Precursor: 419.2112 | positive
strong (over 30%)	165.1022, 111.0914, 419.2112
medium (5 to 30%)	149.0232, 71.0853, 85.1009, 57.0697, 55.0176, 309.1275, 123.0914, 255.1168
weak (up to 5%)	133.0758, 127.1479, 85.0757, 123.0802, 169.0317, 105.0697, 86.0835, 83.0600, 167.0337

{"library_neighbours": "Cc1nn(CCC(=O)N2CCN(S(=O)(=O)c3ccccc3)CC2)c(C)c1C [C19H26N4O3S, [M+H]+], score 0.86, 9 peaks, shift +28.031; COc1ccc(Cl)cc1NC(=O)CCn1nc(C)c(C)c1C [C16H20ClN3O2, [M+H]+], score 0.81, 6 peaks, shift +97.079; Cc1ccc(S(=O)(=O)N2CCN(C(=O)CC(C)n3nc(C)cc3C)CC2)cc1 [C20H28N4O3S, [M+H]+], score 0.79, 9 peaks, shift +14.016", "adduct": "[M+H]+", "formula": "C21H30N4O3S", "smiles": "Cc1ccc(S(=O)(=O)N2CCN(C(=O)CCn3nc(C)c(C)c3C)CC2)cc1C", "name": "1-[(3,4-dimethylphenyl)sulfonyl]-4-[3-(3,4,5-trimethyl-1H-pyrazol-1-yl)propanoyl]piperazine", "instrument": "Orbitrap ID-X", "collision_energy": "NCE 20/30/60 merged"}
